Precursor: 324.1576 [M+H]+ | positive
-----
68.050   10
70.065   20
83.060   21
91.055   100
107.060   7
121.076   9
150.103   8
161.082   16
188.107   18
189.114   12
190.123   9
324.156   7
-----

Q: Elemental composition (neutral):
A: C16H17N7O
Q: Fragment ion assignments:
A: 91.055 C7H7+, 83.060 C4H7N2+, 70.065 C4H8N+
Q: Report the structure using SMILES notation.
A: c1ccc(CC(=O)N2CCC(Nc3ccc4nnnn4n3)C2)cc1
Q: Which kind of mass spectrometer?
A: Bruker timsTOF Pro 2
Q: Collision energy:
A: 20/40/60 eV combined
Q: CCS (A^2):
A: 170.7
